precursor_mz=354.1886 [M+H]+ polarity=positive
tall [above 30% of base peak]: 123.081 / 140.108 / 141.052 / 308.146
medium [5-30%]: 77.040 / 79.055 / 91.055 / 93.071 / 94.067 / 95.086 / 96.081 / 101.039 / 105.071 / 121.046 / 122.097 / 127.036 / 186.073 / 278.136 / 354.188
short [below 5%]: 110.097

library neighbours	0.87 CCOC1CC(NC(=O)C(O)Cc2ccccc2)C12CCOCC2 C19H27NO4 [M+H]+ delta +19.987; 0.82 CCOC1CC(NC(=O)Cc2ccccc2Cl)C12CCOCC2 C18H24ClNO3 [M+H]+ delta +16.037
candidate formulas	C12H25F2N7OS (+1.1 ppm), C14H31N3O3S2 (+1.8 ppm), C11H24FN7O5 (-2.8 ppm), C19H25F2NO3 (+3.0 ppm); 37 CHNOPSFCl formulas within 10 ppm
formula	C19H25F2NO3
precursor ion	C19H26F2NO3+
fragments	308.146 C17H20F2NO2+, 278.136 C16H18F2NO+, 186.073 C9H10F2NO+, 141.052 C8H7F2+, 140.108 C8H14NO+, 96.081 C6H10N+, 95.086 C7H11+, 91.055 C7H7+
neutral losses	C2H6O (ethanol) to 308.146
name	3-(2,5-difluorophenyl)-N-[(1R,3R)-3-ethoxy-7-oxaspiro[3.5]nonan-1-yl]propanamide
smiles	CCOC1CC(NC(=O)CCc2cc(F)ccc2F)C12CCOCC2
instrument	Bruker timsTOF Pro 2
collision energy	stepped 20/40/60 eV
ccs	177.0
